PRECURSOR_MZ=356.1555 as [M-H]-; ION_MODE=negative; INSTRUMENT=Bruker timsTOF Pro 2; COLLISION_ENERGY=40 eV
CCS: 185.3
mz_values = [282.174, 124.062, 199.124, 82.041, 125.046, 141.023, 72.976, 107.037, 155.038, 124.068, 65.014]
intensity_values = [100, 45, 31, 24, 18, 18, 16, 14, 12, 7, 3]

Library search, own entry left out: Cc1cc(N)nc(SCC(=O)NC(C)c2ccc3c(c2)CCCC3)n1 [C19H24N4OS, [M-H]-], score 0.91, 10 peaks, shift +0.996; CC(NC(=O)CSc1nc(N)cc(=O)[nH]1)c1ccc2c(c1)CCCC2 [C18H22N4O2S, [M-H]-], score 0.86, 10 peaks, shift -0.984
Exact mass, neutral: 357.1623
Provide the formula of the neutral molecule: C18H23N5OS
Q: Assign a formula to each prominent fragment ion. 141.023 C4H5N4S-, 107.037 C4H3N4-, 72.976 C2HOS-
What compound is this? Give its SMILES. CC(NC(=O)CSc1nc(N)cc(N)n1)c1ccc2c(c1)CCCC2
